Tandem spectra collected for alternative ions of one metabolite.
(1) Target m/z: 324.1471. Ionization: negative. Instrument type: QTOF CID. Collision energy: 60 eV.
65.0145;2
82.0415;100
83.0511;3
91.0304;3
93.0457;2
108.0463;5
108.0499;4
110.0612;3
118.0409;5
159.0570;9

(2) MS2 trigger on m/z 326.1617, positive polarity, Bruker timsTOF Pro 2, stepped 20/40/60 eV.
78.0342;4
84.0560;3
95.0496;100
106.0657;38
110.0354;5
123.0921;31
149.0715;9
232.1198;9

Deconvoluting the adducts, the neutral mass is 325.1544 from 324.1471 as [M-H]-; 325.1544 from 326.1617 as [M+H]+.
1. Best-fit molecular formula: C17H19N5O2
2. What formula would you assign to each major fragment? from the [M+H]+ precursor, 232.1198 C11H14N5O+, 149.0715 C8H9N2O+, 123.0921 C7H11N2+, 106.0657 C7H8N+, 95.0496 C6H7O+
3. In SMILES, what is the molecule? Cc1ccc(Cn2nccc2NC(=O)NC(C)c2ccccn2)o1
